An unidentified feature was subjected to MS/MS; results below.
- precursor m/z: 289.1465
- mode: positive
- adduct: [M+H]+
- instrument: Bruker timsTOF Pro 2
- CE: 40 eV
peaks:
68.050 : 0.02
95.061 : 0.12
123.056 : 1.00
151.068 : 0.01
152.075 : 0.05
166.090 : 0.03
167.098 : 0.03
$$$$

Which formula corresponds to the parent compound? C15H17FN4O. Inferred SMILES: Fc1ccc2c(c1)N(C)CCN2C(=O)c1c[nH]c(CC)n1.
